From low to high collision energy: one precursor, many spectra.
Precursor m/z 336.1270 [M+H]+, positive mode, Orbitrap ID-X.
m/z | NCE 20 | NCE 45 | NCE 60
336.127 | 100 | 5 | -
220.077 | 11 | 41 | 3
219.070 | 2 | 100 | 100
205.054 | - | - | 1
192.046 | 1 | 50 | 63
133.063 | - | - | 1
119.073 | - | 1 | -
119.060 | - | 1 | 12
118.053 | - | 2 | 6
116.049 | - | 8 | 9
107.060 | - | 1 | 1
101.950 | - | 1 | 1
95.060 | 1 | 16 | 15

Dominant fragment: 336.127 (C18H18N5S+) at low energy, 219.070 (C10H11N4S+) at high energy.
Identify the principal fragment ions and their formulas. 220.077 C10H12N4S+; 219.070 C10H11N4S+; 192.046 C8H8N4S+. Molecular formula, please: C18H17N5S. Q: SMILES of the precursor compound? CCn1c(SCc2ccccc2C#N)nnc1-c1ccc(N)cc1.
